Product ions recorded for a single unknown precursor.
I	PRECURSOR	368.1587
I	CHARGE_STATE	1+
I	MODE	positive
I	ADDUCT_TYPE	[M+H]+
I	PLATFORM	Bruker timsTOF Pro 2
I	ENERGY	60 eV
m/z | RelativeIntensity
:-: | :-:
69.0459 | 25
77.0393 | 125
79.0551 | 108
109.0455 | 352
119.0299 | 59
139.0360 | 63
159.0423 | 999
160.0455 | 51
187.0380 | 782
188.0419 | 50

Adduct [M+H]+ -> M = 368.1587 - 1.0073 = 367.1514 Da
Tolerance 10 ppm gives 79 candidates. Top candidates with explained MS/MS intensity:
C13H18FN9O3 -0.7 ppm, 100%
C15H21F4N3O3 -1.3 ppm, 100%
C18H20F3N3O2 +1.8 ppm, 100%
Candidates C18H20F3N3O2 and C13H18FN9O3 share identical fragment coverage; final call C18H20F3N3O2 (+1.8 ppm, RDBE 9).
Subformula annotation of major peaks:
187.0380 C9H6F3O+, loss of C9H15N3O
159.0423 C8H6F3+, loss of C10H15N3O2
Explained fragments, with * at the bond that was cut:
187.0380 *C(=O)c1ccc(C)c(C(F)(F)F)c1
159.0423 *c1ccc(C)c(C(F)(F)F)c1
Conclusion: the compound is Cc1ccc(C(=O)NC2CC(Cn3cccn3)CC2O)cc1C(F)(F)F, formula C18H20F3N3O2.
